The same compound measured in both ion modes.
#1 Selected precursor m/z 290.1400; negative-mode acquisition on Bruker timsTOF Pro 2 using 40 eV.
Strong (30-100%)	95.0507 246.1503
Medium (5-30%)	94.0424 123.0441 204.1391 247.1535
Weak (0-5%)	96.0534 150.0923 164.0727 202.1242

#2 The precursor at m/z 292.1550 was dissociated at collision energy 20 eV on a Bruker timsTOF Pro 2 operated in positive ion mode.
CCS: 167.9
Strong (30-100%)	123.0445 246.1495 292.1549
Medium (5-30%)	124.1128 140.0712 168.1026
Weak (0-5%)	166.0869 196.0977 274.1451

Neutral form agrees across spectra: 291.1473 from 290.1400 as [M-H]-, 291.1477 from 292.1550 as [M+H]+.
formula: C16H21NO4
fragments: from the [M-H]- precursor, 246.1503 C15H20NO2-, 204.1391 C13H18NO-, 123.0441 C7H7O2-, 95.0507 C6H7O-, 94.0424 C6H6O-
name: 1-(4,5-dimethylfuran-2-carbonyl)-octahydro-1H-indole-2-carboxylic acid
smiles: Cc1cc(C(=O)N2C(C(=O)O)CC3CCCCC32)oc1C
